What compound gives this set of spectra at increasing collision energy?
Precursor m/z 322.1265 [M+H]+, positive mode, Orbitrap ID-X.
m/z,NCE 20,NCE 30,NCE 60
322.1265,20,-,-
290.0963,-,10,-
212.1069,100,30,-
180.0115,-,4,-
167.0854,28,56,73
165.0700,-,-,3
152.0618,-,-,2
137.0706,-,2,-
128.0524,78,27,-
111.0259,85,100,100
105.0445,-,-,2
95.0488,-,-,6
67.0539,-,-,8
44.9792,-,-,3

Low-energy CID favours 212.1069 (C14H14NO+), whereas high-energy CID favours 111.0259 (C6H7S+).
Q: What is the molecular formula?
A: C20H19NOS
Q: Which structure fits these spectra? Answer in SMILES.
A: O=C(Cc1ccc(-c2ccccc2)cc1)NCCc1cccs1
